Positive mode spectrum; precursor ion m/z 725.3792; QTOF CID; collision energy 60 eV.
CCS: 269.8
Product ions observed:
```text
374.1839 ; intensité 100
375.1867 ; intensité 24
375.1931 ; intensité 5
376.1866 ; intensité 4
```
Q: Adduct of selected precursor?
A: [2M+Na]+
Q: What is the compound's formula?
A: C21H25N3O2
Q: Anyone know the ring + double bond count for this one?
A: 11
